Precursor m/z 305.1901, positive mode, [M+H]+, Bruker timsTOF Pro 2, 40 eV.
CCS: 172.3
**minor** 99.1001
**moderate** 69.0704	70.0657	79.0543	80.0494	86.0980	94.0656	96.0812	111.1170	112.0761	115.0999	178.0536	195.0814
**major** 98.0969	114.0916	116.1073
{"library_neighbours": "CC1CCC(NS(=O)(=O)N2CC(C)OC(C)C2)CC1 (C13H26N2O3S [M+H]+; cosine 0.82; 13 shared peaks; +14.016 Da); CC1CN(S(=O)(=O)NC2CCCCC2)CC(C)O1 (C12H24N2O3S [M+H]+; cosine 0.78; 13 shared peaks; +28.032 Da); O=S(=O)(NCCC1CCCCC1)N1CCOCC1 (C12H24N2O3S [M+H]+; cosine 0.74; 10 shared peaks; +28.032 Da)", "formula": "C14H28N2O3S", "smiles": "C1C(C)OC(C)CN1S(=O)(=O)NC1CCCC(C)C1C", "name": "N-(2,3-dimethylcyclohexyl)-2,6-dimethylmorpholine-4-sulfonamide"}
